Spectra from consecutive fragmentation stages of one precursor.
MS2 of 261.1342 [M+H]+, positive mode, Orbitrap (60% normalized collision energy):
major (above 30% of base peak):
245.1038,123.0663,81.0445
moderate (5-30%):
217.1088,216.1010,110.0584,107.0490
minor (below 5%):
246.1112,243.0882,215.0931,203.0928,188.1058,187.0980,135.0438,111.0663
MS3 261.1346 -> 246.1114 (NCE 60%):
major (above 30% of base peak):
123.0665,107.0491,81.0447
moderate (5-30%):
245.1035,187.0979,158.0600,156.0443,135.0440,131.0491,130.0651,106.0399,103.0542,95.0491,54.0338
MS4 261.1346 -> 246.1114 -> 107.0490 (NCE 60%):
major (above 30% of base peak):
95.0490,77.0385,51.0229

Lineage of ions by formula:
C13H17N4O2+ -(CH3)-> C12H14N4O2+ -(C5H7N4O)-> C7H7O+
- Formula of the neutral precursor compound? C13H16N4O2
- Name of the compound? Diaveridine
- Molecular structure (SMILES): COc1ccc(Cc2cnc(N)nc2N)cc1OC
